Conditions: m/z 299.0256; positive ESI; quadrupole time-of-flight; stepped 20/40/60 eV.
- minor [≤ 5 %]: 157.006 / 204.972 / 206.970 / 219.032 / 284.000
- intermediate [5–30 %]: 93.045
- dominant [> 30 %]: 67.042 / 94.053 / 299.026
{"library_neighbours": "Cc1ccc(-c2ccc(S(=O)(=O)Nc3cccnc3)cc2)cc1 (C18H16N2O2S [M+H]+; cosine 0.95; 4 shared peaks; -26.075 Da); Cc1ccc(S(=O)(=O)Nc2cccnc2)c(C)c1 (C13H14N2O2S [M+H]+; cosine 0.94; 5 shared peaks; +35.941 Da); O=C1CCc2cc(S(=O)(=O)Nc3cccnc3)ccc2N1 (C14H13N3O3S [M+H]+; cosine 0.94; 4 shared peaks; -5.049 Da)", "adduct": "[M+H]+", "neutral_mass": "298.0179", "formula": "C12H11ClN2O3S", "fragments": "204.972 C7H6ClO3S+; 94.053 C5H6N2+; 93.045 C5H5N2+", "rdbe": "8", "smiles": "c1ccncc1NS(=O)(=O)c1cc(Cl)ccc1OC"}
